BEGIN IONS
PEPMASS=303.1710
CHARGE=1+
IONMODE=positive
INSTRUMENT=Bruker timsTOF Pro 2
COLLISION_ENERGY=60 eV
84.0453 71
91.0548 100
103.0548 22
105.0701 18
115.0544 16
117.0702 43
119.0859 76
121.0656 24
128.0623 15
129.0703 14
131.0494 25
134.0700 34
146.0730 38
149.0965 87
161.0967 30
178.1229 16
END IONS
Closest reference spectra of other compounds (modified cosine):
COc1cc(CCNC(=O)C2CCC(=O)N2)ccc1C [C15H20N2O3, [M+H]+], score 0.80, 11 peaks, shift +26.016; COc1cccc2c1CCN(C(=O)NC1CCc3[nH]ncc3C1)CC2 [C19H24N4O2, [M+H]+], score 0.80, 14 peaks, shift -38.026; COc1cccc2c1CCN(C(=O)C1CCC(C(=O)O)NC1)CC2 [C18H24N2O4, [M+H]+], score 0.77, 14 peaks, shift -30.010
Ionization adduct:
[M+H]+
Anyone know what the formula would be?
C17H22N2O3
Peak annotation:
149.0965 C10H13O+; 119.0859 C9H11+; 91.0548 C7H7+
Peaks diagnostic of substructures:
91.0548 = benzyl/tropylium
Functional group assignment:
amide; lactam; methoxy; benzene ring
Which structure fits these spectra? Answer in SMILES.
COc1cccc2c1CCN(C(=O)CC1CCC(=O)N1)CC2
